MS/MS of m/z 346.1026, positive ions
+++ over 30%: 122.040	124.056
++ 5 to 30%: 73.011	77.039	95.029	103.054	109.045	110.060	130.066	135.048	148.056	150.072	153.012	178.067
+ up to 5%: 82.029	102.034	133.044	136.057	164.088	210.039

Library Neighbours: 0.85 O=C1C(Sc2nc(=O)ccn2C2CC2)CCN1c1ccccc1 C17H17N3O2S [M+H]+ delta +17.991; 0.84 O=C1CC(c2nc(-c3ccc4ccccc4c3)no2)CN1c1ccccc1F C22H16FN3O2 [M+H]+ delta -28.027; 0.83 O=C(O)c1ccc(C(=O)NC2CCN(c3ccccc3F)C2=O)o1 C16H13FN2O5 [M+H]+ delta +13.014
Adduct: [M+H]+
Formula: C17H16FN3O2S
Fragments: 148.056 C9H7FN+, 124.056 C7H7FN+, 122.040 C7H5FN+, 95.029 C6H4F+, 77.039 C6H5+
Diagnostic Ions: 109.045 = fluorobenzyl, 77.039 = phenyl
Smiles: c1cccc(N2CCC(Sc3nc(=O)ccn3C3CC3)C2=O)c1F
Instrument: Bruker timsTOF Pro 2
Collision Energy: 60 eV
Ccs: 177.3
